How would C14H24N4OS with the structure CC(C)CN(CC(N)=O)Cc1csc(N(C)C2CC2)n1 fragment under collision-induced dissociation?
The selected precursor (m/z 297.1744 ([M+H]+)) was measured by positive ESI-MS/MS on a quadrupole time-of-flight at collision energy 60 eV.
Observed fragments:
mass=68.0496;height=32 [C4H6N+]  mass=70.0652;height=35 [C4H8N+]  mass=70.9952;height=76  mass=73.0108;height=18  mass=80.0496;height=17  mass=82.0651;height=16 [C5H8N+]  mass=85.0107;height=20  mass=92.0495;height=23 [C6H6N+]  mass=93.0574;height=34 [C6H7N+]  mass=94.0651;height=22 [C6H8N+]  mass=95.0610;height=25 [C5H7N2+]  mass=98.0059;height=23 [C4H4NS+]  mass=100.0218;height=30 [C4H6NS+]  mass=107.0731;height=24 [C7H9N+]  mass=112.0218;height=23 [C5H6NS+]  mass=119.0609;height=29  mass=125.0252;height=24  mass=126.0375;height=29  mass=133.0764;height=96  mass=151.0330;height=100 [C7H7N2S+]
CCS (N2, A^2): 166.2
